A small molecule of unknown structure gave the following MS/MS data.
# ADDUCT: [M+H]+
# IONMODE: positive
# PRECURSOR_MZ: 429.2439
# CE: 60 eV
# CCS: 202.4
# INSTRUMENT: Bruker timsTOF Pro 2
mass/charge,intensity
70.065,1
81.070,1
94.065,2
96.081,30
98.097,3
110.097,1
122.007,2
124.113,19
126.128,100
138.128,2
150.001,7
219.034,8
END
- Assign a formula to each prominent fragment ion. 126.128 C8H16N+; 124.113 C8H14N+; 96.081 C6H10N+
- Assign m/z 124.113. C8H14N+
- What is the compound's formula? C22H32N6OS
- Detected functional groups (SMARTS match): tertiary amine; piperidine; thiophene; pyrimidine
- Suggested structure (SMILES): CCN(CCC1CCN(Cc2nnc3n(C)c(=O)c4sccc4n23)CC1)CC1CC1
